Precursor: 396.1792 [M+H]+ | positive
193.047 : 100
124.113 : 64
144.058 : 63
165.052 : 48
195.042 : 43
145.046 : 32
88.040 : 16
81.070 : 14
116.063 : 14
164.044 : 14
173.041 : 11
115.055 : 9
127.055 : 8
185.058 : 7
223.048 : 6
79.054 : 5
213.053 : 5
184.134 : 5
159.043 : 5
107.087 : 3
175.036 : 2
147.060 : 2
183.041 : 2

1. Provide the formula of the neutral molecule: C21H24F3NO3
2. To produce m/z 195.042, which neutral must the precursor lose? C10H19NO3
3. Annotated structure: C1CCC2CC(C(=O)OC)N(C(=O)C3CC3c3ccccc3C(F)(F)F)C2C1
4. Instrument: Bruker timsTOF Pro 2
5. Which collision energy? 60 eV
6. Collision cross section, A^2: 185.6
